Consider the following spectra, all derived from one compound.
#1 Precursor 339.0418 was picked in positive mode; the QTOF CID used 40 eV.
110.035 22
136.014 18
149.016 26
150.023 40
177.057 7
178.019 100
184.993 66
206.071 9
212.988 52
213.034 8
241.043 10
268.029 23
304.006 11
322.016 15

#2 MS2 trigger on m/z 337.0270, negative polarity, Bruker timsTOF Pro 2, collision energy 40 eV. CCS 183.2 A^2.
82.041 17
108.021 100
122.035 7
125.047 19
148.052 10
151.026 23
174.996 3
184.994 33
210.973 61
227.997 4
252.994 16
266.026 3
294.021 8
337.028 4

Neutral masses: 338.0345 from 339.0418 as [M+H]+, 338.0343 from 337.0270 as [M-H]-.
Deduce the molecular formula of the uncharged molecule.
C14H12Cl2N4O2
Key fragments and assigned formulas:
from the [M+H]+ precursor, 212.988 C10H7Cl2O+; 184.993 C9H7Cl2+; 150.023 C9H7Cl+; 149.016 C9H6Cl+; 110.035 C4H4N3O+
Predicted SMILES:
c1c(C(N)=O)n[nH]c1NC(=O)C1CC1c1cc(Cl)cc(Cl)c1
